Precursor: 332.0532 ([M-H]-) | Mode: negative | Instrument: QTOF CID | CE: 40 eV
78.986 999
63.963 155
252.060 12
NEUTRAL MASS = 333.0602
FORMULA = C14H17ClFNO3S
GROUPS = amide; sulfone; benzene ring; aryl fluoride; aryl chloride
SMILES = CS(=O)(=O)C1CCCCC1NC(=O)c1ccc(Cl)c(F)c1
